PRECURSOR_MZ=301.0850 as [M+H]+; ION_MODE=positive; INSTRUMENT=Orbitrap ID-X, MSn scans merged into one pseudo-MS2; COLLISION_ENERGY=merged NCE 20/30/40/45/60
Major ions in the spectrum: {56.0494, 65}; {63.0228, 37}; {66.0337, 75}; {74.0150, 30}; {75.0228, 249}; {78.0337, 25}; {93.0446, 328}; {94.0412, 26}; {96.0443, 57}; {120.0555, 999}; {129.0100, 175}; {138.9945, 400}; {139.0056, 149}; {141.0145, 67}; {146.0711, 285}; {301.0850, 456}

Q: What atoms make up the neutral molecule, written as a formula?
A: C15H13ClN4O
Q: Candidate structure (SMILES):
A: c1cc(Cl)ccc1C(=O)NC(C)c1nnc2ccccn12
